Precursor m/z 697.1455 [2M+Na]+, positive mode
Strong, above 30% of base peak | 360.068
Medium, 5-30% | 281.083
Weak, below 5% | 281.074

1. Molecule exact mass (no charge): 337.0784
2. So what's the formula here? C16H16FNO4S
3. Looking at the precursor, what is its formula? C32H32F2N2NaO8S2+
4. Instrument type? Bruker timsTOF Pro 2
5. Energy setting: stepped 20/40/60 eV
6. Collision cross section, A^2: 254.7
